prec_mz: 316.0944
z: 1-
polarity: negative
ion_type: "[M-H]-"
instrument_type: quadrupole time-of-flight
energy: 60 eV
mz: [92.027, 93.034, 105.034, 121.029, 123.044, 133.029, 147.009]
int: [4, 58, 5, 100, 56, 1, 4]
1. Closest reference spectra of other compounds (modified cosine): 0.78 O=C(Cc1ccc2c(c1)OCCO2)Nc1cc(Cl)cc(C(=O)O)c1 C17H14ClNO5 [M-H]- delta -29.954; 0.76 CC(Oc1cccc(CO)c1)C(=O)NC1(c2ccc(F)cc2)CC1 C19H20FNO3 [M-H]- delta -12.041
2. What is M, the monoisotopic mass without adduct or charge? 317.1012
3. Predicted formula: C15H15N3O5
4. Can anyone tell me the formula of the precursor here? C15H14N3O5-
5. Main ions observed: 147.009 C8H3O3-; 123.044 C7H7O2-; 121.029 C7H5O2-; 105.034 C7H5O-; 93.034 C6H5O-
6. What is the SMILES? c1cn(CC(=O)O)nc1NC(=O)Cc1ccc2c(c1)OCCO2
